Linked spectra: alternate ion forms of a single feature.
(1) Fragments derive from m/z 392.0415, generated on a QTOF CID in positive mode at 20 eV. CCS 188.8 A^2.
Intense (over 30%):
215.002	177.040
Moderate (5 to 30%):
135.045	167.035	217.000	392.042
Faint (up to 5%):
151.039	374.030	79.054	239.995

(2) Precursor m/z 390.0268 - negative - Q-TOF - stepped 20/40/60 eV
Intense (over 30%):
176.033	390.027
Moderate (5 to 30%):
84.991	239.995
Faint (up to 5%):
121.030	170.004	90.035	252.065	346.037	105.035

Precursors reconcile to 391.0342 from 392.0415 as [M+H]+, 391.0341 from 390.0268 as [M-H]-.
- Suggest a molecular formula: C15H12F3NO6S
- Assign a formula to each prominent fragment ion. from the [M+H]+ precursor, 374.030 C15H11F3NO5S+, 151.039 C8H7O3+
- Proposed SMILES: COc1ccc(C(=O)O)cc1S(=O)(=O)Nc1ccccc1OC(F)(F)F
